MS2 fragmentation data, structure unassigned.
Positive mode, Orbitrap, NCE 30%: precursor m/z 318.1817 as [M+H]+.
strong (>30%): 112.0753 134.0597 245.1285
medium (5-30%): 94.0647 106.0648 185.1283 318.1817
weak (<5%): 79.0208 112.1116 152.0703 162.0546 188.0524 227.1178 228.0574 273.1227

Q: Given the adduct [M+H]+, what is the neutral mass? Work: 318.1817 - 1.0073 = 317.1744 Da.
My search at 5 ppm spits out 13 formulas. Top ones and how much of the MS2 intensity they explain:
C10H23N9OS -0.6 ppm, 96%
C17H23N3O3 +1.5 ppm, 99%
C14H24FN3O4 -2.1 ppm, 41%
C12H24ClN7O +4.2 ppm, 76%
C11H24N7O2P +4.8 ppm, 98%
Coverage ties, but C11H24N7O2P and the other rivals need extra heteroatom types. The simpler C17H23N3O3 is right (+1.5 ppm; RDBE 8).
Working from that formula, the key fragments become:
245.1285 C14H17N2O2+, loss of C3H7NO
227.1178 C14H15N2O+, loss of C3H9NO2
185.1283 C9H17N2O2+, loss of C8H7NO
134.0597 C8H8NO+, loss of C9H16N2O2
112.0753 C6H10NO+, loss of C11H14N2O2
106.0648 C7H8N+, loss of C10H16N2O3
94.0647 C6H8N+, loss of C11H16N2O3
It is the C17H23N3O3 compound drawn as CN(C)C(=O)C1CC2OCCC2N1C(=O)CCc1cccnc1.
